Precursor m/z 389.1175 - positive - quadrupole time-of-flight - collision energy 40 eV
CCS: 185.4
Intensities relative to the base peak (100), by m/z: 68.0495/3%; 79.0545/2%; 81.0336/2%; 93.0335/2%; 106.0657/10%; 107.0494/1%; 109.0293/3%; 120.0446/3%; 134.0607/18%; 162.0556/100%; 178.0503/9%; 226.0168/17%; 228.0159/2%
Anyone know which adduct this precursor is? [M+H]+
Provide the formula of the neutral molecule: C19H20N2O5S
Fragment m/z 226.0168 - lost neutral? C10H13NO
Hydrogen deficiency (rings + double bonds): 11
Which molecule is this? 7-{[(3R)-3-phenoxypyrrolidin-1-yl]sulfonyl}-2,3,4,5-tetrahydro-1,4-benzoxazepin-5-one
Connectivity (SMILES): O=C1NCCOc2ccc(S(=O)(=O)N3CCC(Oc4ccccc4)C3)cc21
